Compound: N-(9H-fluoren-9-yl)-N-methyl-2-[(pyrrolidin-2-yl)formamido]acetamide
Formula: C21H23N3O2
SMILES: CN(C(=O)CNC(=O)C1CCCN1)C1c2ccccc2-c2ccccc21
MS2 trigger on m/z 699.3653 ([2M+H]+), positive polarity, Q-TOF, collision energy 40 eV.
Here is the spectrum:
**s, over 30%** 165.0697 [C13H9+]	350.1879 [C21H24N3O2+]
**m, 5 to 30%** 184.1107
